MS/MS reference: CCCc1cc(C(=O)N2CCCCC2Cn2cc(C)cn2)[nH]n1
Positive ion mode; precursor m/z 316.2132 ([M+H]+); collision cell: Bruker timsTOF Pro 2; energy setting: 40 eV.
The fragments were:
TALL (30-100%): 137.072,234.161
MEDIUM (5-30%): 98.097
SHORT (0-5%): 205.122
Ion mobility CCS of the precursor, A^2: 181.2
